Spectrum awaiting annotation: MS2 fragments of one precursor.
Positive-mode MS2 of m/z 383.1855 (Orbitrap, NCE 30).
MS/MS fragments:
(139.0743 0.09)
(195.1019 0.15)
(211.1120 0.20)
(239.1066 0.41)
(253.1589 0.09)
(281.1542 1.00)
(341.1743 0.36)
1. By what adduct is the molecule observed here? [M+H-2H2O]+
2. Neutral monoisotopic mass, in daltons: 418.1992
3. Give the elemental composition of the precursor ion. C23H27O5+
4. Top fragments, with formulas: 341.1743 C21H25O4+; 281.1542 C19H21O2+; 239.1066 C16H15O2+
5. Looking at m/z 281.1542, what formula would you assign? C19H21O2+
6. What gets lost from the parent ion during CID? C2H2O (ketene) to 341.1743
7. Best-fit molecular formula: C23H30O7
8. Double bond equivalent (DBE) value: 9
9. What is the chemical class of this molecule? Lipids and lipid-like molecules > Prenol lipids > Diterpenoids
10. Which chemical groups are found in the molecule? ester, ketone, phenol, alcohol, methoxy, benzene ring
11. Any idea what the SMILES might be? COC(=O)C1(C)CCC(=O)C2(C)c3c(O)cc(C(C)C)cc3C(O)C(OC(C)=O)C12
